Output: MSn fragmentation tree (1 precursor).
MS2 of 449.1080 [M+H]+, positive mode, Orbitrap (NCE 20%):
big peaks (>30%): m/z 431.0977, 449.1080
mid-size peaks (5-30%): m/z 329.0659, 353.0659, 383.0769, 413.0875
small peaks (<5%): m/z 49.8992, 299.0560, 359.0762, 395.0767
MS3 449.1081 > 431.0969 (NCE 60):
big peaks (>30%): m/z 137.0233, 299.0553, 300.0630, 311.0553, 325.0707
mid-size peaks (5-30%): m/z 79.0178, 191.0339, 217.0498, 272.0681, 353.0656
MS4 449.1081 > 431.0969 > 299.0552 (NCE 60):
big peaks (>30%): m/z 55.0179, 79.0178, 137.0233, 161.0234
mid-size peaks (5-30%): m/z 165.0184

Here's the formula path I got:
C21H21O11+ -(H2O)-> C21H19O10+ -(C5H8O4)-> C16H11O6+
What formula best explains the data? C21H20O11
Which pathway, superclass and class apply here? Shikimates and Phenylpropanoids > Flavonoids > Flavones
Any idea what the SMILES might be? O=c1cc(-c2ccc(O)c(O)c2)oc2c(C3OC(CO)C(O)C(O)C3O)c(O)cc(O)c12
Q: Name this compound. Orientin
Name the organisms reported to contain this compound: Passiflora incarnata, Vitex polygama and others
